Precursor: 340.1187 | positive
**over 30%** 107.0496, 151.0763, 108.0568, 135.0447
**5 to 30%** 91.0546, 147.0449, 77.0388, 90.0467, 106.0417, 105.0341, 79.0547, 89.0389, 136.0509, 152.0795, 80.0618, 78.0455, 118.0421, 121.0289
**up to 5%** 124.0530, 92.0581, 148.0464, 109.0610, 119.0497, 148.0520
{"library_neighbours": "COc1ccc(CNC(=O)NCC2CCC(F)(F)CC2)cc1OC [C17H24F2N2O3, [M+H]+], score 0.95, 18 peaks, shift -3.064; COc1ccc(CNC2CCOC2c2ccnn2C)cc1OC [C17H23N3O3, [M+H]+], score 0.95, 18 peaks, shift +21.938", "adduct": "[M+H]+", "candidate_formulas": "C19H17NO5 (+2.2 ppm), C14H17F4NO4 (+6.1 ppm), C11H20Cl2FN7 (-8.0 ppm), C8H18F4N5O3P (+9.1 ppm); 68 CHNOPSFCl formulas within 10 ppm", "formula": "C19H17NO5", "fragments": "151.0763 C9H11O2+; 147.0449 C9H7O2+; 135.0447 C8H7O2+; 107.0496 C7H7O+; 106.0417 C7H6O+; 91.0546 C7H7+; 90.0467 C7H6+; 77.0388 C6H5+", "smiles": "COc1ccc(CNC(=O)c2cc(=O)c3ccccc3o2)cc1OC", "instrument": "Bruker timsTOF Pro 2", "collision_energy": "60 eV", "ccs": "188.4"}
